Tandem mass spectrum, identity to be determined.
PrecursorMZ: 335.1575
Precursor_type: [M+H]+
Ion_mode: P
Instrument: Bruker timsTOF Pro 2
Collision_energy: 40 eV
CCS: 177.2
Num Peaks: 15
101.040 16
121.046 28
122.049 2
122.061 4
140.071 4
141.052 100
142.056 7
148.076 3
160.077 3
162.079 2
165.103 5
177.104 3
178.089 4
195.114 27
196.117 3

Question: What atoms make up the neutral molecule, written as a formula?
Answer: C18H20F2N2O2
Question: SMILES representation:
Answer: COc1ccc(C2OCCC2NC(C)c2ccc(F)cc2F)cn1
